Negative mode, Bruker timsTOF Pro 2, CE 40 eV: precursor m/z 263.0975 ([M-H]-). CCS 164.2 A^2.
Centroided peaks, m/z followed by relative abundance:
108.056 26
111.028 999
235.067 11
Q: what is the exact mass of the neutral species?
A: 264.1045
Q: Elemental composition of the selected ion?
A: C12H15N4OS-
Q: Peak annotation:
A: 111.028 C6H7S-
Q: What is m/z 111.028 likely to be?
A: C6H7S-
Q: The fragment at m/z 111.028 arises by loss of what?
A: C6H8N4O
Q: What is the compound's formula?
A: C12H16N4OS
Q: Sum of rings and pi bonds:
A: 7
Q: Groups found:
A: amide, thiophene
Q: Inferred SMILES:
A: CCc1ccc(C(=O)NCc2nncn2CC)s1
Q: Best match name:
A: 5-ethyl-N-[(4-ethyl-4H-1,2,4-triazol-3-yl)methyl]thiophene-2-carboxamide
